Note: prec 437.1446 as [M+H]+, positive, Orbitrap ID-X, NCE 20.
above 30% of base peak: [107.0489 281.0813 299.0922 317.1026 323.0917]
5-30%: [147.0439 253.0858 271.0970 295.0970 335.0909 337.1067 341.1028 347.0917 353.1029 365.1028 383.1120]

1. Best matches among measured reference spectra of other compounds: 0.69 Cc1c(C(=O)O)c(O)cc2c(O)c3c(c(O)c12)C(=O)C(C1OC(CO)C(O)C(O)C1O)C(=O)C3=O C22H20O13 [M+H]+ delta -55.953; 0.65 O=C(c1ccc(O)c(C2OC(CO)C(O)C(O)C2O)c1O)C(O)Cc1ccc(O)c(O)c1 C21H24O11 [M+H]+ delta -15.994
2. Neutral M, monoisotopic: 436.1369
3. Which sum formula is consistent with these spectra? C21H24O10
4. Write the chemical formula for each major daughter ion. 341.1028 C19H17O6+, 323.0917 C19H15O5+, 317.1026 C17H17O6+, 299.0922 C17H15O5+, 281.0813 C17H13O4+, 271.0970 C16H15O4+, 253.0858 C16H13O3+, 107.0489 C7H7O+
5. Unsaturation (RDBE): 10
